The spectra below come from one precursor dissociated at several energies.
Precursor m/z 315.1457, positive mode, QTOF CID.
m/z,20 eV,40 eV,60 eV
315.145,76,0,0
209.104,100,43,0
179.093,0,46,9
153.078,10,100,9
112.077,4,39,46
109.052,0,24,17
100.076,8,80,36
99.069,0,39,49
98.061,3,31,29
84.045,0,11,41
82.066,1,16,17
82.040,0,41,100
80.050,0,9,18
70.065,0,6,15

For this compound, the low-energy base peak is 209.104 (C9H13N4O2+) and the high-energy base peak is 82.040 (C3H4N3+).
1. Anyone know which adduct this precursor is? [M+H-H2O]+
2. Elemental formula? C16H20N4O4
3. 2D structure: O=C(COc1ccc(CO)cc1)N1CCOC(Cn2ccnn2)C1
4. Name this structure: 2-[4-(hydroxymethyl)phenoxy]-1-{2-[(1H-1,2,3-triazol-1-yl)methyl]morpholin-4-yl}ethan-1-one
